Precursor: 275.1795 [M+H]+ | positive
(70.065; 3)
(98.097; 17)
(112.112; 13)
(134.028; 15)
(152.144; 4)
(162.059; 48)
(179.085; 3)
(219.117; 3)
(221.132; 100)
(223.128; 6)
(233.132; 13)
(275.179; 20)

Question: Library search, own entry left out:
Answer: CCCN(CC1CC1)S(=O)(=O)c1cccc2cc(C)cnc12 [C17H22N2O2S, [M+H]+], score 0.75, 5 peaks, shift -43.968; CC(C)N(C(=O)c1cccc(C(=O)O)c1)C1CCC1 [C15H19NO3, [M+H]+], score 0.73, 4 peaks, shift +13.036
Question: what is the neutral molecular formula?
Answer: C13H26N2O2S
Question: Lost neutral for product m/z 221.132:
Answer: C4H6
Question: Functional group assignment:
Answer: sulfonamide; piperidine
Question: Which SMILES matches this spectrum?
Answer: CCCN(CC1CC1)S(=O)(=O)N1CCCC(C)C1
Question: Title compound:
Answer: N-(cyclopropylmethyl)-3-methyl-N-propylpiperidine-1-sulfonamide
Question: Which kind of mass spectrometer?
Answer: Bruker timsTOF Pro 2
Question: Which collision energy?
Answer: 20 eV
Question: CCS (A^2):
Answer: 158.9
